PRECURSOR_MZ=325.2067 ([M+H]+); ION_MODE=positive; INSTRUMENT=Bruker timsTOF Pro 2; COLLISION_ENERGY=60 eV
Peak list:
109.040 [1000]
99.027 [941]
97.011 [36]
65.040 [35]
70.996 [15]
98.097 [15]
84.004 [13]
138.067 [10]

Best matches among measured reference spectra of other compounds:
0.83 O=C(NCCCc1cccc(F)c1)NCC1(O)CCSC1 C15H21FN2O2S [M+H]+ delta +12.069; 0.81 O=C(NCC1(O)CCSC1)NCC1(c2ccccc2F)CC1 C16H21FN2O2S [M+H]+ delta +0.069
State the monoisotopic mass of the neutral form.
324.1984
Formula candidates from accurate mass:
C14H33N2O2PS (-1.9 ppm), C17H34Cl2O (+2.3 ppm), C16H28N4OS (+3.2 ppm), C15H32O5S (+7.3 ppm); 21 CHNOPSFCl formulas within 10 ppm
Neutral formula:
C16H28N4OS
Give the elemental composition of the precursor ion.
C16H29N4OS+
What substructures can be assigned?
amide; tertiary amine; thioether; pyrazole
Propose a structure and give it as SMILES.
N(CC1(N(C)C)CCSC1)C(=O)c1cc(C)n(C(C)(C)C)n1
Name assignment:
1-tert-butyl-N-{[3-(dimethylamino)thiolan-3-yl]methyl}-5-methyl-1H-pyrazole-3-carboxamide
